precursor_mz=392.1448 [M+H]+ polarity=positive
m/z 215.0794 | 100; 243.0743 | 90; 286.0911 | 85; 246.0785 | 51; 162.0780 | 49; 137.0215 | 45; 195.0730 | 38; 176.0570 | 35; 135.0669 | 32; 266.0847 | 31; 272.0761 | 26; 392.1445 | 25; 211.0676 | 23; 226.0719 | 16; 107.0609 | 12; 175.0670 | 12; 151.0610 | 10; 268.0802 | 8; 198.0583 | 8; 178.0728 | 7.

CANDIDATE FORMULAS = C17H16F3N7O (+1.7 ppm), C17H19F2N7S (-4.0 ppm), C27H21NS (-5.0 ppm), C16H24ClF2N5S (-8.6 ppm); 122 CHNOPSFCl formulas within 10 ppm
FORMULA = C17H16F3N7O
PRECURSOR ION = C17H17F3N7O+
FRAGMENTS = 286.0911 C11H11F3N5O+, 246.0785 C11H9FN5O+, 215.0794 C10H10F3N2+
SMILES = Cc1ncc(-c2noc(C3(C(F)(F)F)CCN(c4ccccn4)C3)n2)c(N)n1
INSTRUMENT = Bruker timsTOF Pro 2
COLLISION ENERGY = 40 eV
CCS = 188.2
